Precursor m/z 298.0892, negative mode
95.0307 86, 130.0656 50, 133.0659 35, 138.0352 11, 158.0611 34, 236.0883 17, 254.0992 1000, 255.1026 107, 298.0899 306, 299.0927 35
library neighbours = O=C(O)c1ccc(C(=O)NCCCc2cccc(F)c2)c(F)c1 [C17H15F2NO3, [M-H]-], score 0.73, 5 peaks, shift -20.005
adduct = [M-H]-
formula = C17H14FNO3
fragments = 254.0992 C16H13FNO-, 158.0611 C10H8NO-, 133.0659 C9H9O-, 130.0656 C9H8N-, 95.0307 C6H4F-
neutral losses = CO2 (carbon dioxide) to 254.0992
smiles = O=C(O)c1cccc2c1CCN(C(=O)c1ccc(F)cc1)C2
instrument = Bruker timsTOF Pro 2
collision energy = 20/40/60 eV combined
